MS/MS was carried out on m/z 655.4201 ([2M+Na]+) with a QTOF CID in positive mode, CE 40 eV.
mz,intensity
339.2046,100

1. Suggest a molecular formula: C19H28N2O2
